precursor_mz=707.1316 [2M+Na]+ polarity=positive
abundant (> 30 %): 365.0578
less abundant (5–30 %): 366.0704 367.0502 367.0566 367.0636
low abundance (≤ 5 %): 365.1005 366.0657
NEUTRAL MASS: 342.0695
FORMULA: C14H13ClF2N4O2
PRECURSOR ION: C28H26Cl2F4N8NaO4+
INSTRUMENT: Bruker timsTOF Pro 2
COLLISION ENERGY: 20/40/60 eV combined
CCS: 244.4
